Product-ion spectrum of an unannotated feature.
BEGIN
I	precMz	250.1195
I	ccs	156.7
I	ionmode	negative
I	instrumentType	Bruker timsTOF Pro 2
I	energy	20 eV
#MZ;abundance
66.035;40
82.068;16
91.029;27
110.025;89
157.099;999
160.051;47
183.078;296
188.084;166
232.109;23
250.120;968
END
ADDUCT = [M-H]-
FORMULA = C12H17N3O3
SMILES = COCC1(C(N)=O)CCCN1C(=O)c1cc[nH]c1
